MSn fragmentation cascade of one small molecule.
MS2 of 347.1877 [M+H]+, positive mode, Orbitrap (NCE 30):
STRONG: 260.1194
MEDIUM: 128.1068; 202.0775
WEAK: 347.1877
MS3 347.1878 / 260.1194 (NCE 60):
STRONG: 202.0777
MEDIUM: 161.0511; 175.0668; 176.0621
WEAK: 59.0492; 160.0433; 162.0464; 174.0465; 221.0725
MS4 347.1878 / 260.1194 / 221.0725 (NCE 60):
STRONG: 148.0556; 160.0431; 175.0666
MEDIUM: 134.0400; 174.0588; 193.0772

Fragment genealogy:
C18H24FN4O2+, minus C4H9NO gives C14H15FN3O+, minus FH6N gives C14H9N2O+
- Anyone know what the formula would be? C18H23FN4O2
- Give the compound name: 7-fluoro-2,3-dimethyl-N-[1-(morpholin-4-yl)propan-2-yl]quinoxaline-5-carboxamide
- Canonical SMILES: Cc1nc2cc(F)cc(C(=O)NC(C)CN3CCOCC3)c2nc1C
